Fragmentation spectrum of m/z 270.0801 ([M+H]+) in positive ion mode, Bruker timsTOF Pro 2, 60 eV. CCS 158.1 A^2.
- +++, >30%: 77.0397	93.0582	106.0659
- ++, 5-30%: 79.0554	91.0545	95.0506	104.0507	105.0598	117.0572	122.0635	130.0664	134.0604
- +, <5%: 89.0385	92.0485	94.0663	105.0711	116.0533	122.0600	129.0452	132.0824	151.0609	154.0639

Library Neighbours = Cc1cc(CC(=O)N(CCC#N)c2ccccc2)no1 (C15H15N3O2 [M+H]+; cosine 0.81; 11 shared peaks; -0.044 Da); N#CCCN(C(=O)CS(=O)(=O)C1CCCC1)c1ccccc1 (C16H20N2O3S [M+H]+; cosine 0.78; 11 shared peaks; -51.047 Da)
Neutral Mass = 269.0722
Candidate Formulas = C11H13FN3O2P (-0.4 ppm), C12H13ClFN3O (-1.1 ppm), C12H15NO4S (+2.4 ppm), C13H11N5S (-2.6 ppm), C10H18ClFNO2P (-7.2 ppm); 22 CHNOPSFCl formulas within 10 ppm
Formula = C12H15NO4S
Fragments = 106.0659 C7H8N+; 93.0582 C6H7N+; 77.0397 C6H5+
Diagnostic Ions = 77.0397 = phenyl
Groups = carboxylic acid; aniline nitrogen; sulfonamide; benzene ring
Smiles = O=S(=O)(CCC=C)Nc1cc(C)cc(C(=O)O)c1
